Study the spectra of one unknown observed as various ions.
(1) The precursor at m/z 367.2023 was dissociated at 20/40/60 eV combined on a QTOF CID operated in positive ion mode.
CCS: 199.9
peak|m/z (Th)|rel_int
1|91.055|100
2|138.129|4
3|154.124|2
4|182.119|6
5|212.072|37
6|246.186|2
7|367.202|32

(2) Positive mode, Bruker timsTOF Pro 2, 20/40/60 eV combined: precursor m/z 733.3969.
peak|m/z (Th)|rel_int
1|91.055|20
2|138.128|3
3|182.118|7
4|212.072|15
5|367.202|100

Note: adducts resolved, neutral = 366.1950 from 367.2023 as [M+H]+; 366.1948 from 733.3969 as [2M+H]+.
{"formula": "C22H26N2O3", "fragments": "from the [M+H]+ precursor, 212.072 C13H10NO2+; 182.119 C10H16NO2+; 138.129 C9H16N+; 91.055 C7H7+", "smiles": "O=C(c1ccc(OCc2ccccc2)nc1)N1CCC(C2CCCO2)CC1", "name": "2-(benzyloxy)-5-[4-(oxolan-2-yl)piperidine-1-carbonyl]pyridine"}
